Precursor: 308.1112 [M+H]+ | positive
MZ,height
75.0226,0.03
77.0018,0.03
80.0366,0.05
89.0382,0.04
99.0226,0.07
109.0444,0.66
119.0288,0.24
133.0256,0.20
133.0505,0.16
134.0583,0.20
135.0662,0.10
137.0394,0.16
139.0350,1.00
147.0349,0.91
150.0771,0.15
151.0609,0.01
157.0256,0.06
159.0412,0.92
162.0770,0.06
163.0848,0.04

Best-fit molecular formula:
C14H12F3N5
Precursor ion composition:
C14H13F3N5+
Structure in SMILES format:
Cn1ncc2c(NCCc3ccc(F)c(F)c3F)ncnc21
Instrument:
Orbitrap ID-X
Which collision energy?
60% (normalized)
